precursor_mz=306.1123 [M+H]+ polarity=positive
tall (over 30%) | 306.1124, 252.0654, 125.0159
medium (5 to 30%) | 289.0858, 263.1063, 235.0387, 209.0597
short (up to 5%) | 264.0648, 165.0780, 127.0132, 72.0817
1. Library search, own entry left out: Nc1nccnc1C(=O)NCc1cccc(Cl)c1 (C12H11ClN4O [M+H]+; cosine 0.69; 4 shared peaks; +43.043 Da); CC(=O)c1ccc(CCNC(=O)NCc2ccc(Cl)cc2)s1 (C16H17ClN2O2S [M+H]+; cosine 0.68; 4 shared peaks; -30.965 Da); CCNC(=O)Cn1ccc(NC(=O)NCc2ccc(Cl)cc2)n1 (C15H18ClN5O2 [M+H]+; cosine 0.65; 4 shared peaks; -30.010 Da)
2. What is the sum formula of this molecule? C14H16ClN5O
3. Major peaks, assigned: 289.0858 C14H14ClN4O+; 264.0648 C11H11ClN5O+; 252.0654 C10H11ClN5O+; 235.0387 C10H8ClN4O+; 209.0597 C9H10ClN4+; 125.0159 C7H6Cl+
4. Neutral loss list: H3N (ammonia) to 289.0858
5. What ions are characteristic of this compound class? 125.0159 = chlorobenzyl
6. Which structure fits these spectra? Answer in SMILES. O=C(NCC1CC1)Nc1ncn(Cc2ccc(Cl)cc2)n1
7. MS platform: Bruker timsTOF Pro 2
8. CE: 20 eV
9. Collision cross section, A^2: 178.7
